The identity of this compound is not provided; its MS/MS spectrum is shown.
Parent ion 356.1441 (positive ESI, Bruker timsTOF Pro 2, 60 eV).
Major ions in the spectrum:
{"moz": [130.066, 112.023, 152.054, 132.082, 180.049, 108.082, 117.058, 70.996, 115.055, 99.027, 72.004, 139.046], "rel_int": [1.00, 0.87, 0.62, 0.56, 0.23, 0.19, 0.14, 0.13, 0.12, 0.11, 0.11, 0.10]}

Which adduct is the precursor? [M+H]+
Which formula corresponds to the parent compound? C19H21N3O2S
Which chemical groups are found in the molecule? amide, benzene ring, thiazole
Library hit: (3S)-2-[2-(cyclopropylmethyl)-4-methyl-1,3-thiazole-5-carbonyl]-1,2,3,4-tetrahydroisoquinoline-3-carboxamide
Assigned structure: Cc1nc(CC2CC2)sc1C(=O)N1Cc2ccccc2CC1C(N)=O
